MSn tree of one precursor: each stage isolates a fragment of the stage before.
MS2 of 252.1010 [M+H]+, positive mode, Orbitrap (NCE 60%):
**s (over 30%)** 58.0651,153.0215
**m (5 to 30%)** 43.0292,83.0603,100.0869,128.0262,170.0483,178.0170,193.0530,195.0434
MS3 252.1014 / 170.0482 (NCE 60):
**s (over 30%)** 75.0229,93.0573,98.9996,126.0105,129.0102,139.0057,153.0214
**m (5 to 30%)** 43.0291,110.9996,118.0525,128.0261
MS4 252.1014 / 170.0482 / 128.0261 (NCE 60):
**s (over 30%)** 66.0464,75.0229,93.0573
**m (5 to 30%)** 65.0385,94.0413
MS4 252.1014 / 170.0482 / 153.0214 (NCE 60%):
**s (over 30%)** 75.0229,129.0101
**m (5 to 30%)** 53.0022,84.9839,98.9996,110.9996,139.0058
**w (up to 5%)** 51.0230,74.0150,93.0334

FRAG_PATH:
C11H15ClN5+, minus C4H6N2 gives C7H9ClN3+, minus CH2N2 gives C6H7ClN+
C11H15ClN5+, minus C4H6N2 gives C7H9ClN3+, minus H3N gives C7H6ClN2+
Formula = C11H14ClN5
Name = Cycloguanil
Smiles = CC1(C)N=C(N)N=C(N)N1c1ccc(Cl)cc1
